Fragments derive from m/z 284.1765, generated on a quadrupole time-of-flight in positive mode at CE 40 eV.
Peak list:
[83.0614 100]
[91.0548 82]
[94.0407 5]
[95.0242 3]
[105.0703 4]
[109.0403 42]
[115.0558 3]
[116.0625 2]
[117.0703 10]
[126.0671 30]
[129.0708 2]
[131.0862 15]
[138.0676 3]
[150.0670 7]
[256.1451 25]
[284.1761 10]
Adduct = [M+H]+
Formula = C17H21N3O
Smiles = Cn1nccc1C(=O)NCC1(Cc2ccccc2)CCC1
